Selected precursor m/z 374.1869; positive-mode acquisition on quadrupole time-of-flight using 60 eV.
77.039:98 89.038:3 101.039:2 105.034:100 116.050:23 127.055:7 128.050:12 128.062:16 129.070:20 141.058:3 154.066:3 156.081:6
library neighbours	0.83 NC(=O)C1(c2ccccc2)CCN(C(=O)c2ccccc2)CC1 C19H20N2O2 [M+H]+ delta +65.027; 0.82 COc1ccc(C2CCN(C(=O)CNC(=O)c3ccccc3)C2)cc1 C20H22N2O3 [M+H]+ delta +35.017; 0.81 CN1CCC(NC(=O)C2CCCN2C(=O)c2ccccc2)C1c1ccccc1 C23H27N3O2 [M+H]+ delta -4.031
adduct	[M+H]+
formula	C23H23N3O2
fragments	116.050 C8H6N+, 105.034 C7H5O+, 77.039 C6H5+
groups	amide; nitrile; benzene ring; pyrrolidine
smiles	N#Cc1ccc(C2(NC(=O)C3CCN(C(=O)c4ccccc4)C3)CCC2)cc1
